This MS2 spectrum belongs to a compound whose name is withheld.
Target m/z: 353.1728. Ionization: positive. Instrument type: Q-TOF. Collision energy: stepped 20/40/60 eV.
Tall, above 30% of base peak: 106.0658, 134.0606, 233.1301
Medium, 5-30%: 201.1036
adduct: [M+H]+
formula: C18H20N6O2
smiles: COC1CC(c2nnc3cnccn23)N(Cc2ccc(C(N)=O)cc2)C1
